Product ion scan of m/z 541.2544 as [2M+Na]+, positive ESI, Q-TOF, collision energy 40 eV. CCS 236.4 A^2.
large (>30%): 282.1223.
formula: C14H17N3O2
precursor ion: C28H34N6NaO4+
fragments: 282.1223 C14H17N3NaO2+
